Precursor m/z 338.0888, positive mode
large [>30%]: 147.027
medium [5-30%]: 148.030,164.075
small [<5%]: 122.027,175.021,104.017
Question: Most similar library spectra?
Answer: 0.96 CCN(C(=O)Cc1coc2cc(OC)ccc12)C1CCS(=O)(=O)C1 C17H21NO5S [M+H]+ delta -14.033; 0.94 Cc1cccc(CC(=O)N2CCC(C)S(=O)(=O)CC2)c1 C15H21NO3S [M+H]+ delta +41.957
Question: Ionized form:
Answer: [M+H]+
Question: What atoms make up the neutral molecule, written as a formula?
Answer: C16H19NO3S2
Question: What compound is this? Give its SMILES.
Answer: c1sc2ccccc2c1CC(=O)N1CCC(C)S(=O)(=O)CC1
Question: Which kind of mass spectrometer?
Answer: Bruker timsTOF Pro 2
Question: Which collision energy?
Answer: 40 eV
Question: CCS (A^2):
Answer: 175.4
